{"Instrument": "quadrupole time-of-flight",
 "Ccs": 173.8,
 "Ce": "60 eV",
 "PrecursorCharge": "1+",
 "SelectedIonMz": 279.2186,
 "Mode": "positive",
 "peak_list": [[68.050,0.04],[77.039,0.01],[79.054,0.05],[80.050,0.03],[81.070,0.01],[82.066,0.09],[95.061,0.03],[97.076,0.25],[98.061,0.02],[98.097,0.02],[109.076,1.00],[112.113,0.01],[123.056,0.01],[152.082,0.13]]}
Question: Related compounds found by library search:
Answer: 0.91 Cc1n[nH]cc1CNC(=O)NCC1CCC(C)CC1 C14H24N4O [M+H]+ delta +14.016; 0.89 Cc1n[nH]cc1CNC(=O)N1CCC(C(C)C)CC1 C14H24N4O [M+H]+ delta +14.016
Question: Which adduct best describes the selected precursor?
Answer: [M+H]+
Question: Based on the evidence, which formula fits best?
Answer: C15H26N4O
Question: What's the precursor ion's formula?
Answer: C15H27N4O+
Question: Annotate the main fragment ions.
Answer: 152.082 C7H10N3O+; 109.076 C6H9N2+; 97.076 C5H9N2+
Question: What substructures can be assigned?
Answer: urea, pyrazole
Question: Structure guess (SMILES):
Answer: Cc1n[nH]c(C)c1CNC(=O)N1CCC(C)CC(C)C1
